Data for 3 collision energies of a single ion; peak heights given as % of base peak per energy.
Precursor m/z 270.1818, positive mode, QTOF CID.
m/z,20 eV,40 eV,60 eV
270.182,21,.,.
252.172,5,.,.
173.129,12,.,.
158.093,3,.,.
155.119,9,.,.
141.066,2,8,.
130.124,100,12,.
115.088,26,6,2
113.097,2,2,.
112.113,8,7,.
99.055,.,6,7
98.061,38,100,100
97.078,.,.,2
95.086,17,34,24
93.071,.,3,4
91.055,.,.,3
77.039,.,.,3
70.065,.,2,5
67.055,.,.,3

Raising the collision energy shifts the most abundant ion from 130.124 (C7H16NO+) to 98.061 (C5H8NO+).
{"adduct": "[M+H]+", "fragments": "173.129 C8H17N2O2+, 130.124 C7H16NO+, 115.088 C5H11N2O+, 98.061 C5H8NO+, 95.086 C7H11+", "formula": "C13H23N3O3", "smiles": "CN1CC(NC(=O)NCC2CCC(C)(C)O2)CC1=O"}
